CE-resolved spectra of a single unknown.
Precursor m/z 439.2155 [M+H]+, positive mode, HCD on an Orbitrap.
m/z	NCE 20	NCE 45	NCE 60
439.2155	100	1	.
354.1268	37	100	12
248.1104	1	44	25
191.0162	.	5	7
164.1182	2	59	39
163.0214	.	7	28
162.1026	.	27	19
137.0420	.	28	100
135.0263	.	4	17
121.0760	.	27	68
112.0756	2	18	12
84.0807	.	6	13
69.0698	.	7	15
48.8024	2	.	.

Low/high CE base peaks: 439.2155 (C24H31N4O2S+) / 137.0420 (C8H9S+).
formula: C24H30N4O2S
name: 1-[2-(PIPERIDINE-1-CARBONYL)-4,5,6,7-TETRAHYDRO-1-BENZOTHIOPHENE-5-CARBONYL]-4-(PYRIDIN-2-YL)PIPERAZINE
smiles: O=C(c1cc2c(s1)CCC(C(=O)N1CCN(c3ccccn3)CC1)C2)N1CCCCC1
